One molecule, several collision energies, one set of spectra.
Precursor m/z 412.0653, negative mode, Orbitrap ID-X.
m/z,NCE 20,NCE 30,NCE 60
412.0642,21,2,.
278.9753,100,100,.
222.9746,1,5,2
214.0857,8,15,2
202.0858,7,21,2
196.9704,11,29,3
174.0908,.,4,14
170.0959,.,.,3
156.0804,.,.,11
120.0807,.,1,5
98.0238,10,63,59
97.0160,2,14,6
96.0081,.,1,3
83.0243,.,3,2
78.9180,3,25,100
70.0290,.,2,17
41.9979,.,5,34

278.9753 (C11H8BrN2O2-) dominates at low energy and 78.9180 (Br-) at high energy.
Question: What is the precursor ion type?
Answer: [M-H]-
Question: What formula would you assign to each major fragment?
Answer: 278.9753 C11H8BrN2O2-; 214.0857 C13H12NO2-; 202.0858 C12H12NO2-; 196.9704 C7H6BrN2-; 174.0908 C11H12NO-; 156.0804 C11H10N-; 98.0238 C4H4NO2-; 97.0160 C4H3NO2-
Question: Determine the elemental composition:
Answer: C20H20BrN3O2
Question: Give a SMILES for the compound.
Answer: Cc1ccc(N2CC(C(=O)NN=Cc3ccc(Br)cc3)CC2=O)c(C)c1
